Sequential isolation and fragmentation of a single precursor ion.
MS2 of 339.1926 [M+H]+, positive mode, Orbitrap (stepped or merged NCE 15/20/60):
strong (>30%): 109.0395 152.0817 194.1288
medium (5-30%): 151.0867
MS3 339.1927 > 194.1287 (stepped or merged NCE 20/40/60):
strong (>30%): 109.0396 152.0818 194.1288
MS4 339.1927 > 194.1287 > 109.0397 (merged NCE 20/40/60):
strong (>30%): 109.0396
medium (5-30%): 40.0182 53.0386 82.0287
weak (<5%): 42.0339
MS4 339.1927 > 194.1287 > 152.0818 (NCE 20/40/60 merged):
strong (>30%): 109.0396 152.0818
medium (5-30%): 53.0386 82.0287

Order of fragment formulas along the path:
C18H23N6O+ -(C8H7N3)-> C10H16N3O+ -(C5H11N)-> C5H5N2O+
C18H23N6O+ -(C8H7N3)-> C10H16N3O+ -(C3H6)-> C7H10N3O+
Which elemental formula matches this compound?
C18H22N6O
Can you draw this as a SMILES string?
Cc1c(C(=O)NCCn2cc(-c3ccccc3)nn2)cnn1C(C)C
